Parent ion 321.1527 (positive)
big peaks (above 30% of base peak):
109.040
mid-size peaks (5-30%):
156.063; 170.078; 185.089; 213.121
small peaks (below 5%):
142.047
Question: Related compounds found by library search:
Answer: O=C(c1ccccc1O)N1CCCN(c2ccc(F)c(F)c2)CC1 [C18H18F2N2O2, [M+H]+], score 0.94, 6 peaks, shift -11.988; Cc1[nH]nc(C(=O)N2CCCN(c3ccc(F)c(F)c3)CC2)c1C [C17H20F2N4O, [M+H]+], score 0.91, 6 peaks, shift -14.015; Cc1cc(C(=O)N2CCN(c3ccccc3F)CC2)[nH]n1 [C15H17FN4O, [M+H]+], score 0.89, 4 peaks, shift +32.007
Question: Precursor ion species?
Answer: [M+H]+
Question: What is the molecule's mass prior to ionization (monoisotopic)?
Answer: 320.1449
Question: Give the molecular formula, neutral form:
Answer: C16H18F2N4O
Question: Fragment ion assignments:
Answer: 213.121 C11H15F2N2+; 170.078 C9H10F2N+; 109.040 C5H5N2O+
Question: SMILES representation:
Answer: Cc1[nH]ncc1C(=O)N1CCCN(c2ccc(F)c(F)c2)CC1
Question: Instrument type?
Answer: Bruker timsTOF Pro 2
Question: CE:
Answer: 40 eV
Question: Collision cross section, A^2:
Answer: 171.3
